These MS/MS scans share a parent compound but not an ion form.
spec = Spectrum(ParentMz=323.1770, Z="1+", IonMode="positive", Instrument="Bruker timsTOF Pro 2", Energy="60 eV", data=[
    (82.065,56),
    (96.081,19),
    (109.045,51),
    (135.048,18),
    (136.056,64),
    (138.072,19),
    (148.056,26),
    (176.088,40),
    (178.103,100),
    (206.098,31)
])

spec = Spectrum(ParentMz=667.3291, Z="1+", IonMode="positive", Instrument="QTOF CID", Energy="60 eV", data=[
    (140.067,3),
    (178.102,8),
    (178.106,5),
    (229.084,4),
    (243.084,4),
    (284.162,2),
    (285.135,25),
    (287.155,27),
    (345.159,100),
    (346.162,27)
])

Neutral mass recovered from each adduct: 322.1697 from 323.1770 as [M+H]+; 322.1699 from 667.3291 as [2M+Na]+.
formula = C17H23FN2O3
fragments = from the [M+H]+ precursor, 178.103 C11H13FN+; 176.088 C11H11FN+; 136.056 C8H7FN+; 109.045 C7H6F+; 82.065 C5H8N+
smiles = CCCN(CC(=O)O)C1CCCN(c2ccc(F)cc2C)C1=O
